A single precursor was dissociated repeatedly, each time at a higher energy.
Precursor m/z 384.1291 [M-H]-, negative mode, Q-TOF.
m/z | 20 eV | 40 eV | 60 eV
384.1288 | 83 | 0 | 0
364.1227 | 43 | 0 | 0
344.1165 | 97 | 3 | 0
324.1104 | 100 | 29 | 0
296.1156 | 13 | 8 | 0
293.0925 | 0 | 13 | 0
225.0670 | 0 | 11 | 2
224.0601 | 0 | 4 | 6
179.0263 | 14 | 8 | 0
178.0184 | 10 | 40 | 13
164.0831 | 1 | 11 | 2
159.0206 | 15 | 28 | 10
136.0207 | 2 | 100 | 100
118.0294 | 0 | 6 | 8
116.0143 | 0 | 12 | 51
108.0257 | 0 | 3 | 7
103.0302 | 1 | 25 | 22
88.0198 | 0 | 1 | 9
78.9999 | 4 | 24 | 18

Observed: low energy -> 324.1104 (C16H14N5O3-) base peak; high energy -> 136.0207 (C7H3FNO-) base peak.
Formula: C16H18F3N5O3
In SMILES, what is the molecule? c1ccnc(OCC(F)(F)F)c1C(=O)NC1CCc2nc(COC)nn2C1
